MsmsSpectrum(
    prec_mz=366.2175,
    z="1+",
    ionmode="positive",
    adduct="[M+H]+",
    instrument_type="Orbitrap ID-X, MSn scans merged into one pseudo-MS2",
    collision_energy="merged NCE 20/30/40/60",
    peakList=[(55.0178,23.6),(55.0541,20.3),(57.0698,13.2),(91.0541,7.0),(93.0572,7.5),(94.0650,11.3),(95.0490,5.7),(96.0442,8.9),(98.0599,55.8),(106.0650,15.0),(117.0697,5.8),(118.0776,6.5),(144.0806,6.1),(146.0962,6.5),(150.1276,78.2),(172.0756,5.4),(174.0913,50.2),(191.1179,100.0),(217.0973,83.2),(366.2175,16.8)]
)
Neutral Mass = 365.2103
Precursor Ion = C22H28N3O2+
Diagnostic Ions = 57.0698 = butyl cation
Formula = C22H27N3O2
Groups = lactam, urea, benzene ring
Smiles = CC(C)(C)c1ccc(NC(=O)NCC2CC(=O)N(c3ccccc3)C2)cc1
